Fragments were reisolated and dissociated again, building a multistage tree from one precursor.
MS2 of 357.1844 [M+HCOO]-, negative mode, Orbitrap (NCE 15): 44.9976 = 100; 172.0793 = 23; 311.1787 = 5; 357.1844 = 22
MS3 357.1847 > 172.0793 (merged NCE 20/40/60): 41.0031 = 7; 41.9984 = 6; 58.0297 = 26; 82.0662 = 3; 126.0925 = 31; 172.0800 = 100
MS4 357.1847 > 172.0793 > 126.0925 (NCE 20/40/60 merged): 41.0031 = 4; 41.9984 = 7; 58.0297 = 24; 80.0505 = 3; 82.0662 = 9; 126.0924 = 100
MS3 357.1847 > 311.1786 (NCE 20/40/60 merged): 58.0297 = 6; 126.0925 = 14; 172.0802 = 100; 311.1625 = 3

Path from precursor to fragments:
C17H29N2O4S- -(C9H15NO3)-> C8H14NOS- -(CH2S)-> C7H12NO-
C17H29N2O4S- -(CH2O2)-> C16H27N2O2S-
Question: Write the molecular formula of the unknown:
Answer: C16H28N2O2S
Question: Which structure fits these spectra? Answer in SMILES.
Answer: O=C(CCSCCC(=O)NC1CCCC1)NC1CCCC1
